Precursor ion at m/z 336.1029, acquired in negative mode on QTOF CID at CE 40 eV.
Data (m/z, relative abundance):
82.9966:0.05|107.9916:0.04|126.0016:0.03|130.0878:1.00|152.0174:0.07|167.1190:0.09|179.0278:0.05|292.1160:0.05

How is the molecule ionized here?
[M-H]-
What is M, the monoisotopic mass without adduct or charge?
337.1096
Which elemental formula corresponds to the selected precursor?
C15H18N3O4S-
Label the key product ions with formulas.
292.1160 C14H18N3O2S-, 130.0878 C6H12NO2-, 82.9966 C4H3S-
Annotate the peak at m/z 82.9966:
C4H3S-
Which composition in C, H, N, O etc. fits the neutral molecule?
C15H19N3O4S
What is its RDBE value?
8
Groups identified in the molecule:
carboxylic acid, amide, thiophene
Inferred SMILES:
CC(C)(C)C(NC(=O)CCc1nnc(-c2ccsc2)o1)C(=O)O
